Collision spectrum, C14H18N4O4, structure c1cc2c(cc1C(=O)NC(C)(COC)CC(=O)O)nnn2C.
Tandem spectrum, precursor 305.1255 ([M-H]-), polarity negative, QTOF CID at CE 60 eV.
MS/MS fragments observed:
132.058 31
104.051 15
89.026 100
CCS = 189.5
